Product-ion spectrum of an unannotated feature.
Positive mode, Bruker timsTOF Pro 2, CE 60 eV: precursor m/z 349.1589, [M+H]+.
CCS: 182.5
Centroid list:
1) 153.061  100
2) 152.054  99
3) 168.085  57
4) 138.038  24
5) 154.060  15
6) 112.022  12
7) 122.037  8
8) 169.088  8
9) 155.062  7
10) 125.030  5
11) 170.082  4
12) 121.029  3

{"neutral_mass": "348.1508", "precursor_ion": "C18H25N2O3S+", "fragments": "168.085 C9H14NS+; 153.061 C8H11NS+; 152.054 C8H10NS+; 138.038 C7H8NS+; 112.022 C5H6NS+", "formula": "C18H24N2O3S", "rdbe": "8", "groups": "amide, methoxy, benzene ring, thiazole", "smiles": "COc1ccccc1OCC(=O)NC(C)c1nc(C(C)(C)C)cs1", "name": "N-[1-(4-tert-butyl-1,3-thiazol-2-yl)ethyl]-2-(2-methoxyphenoxy)acetamide"}
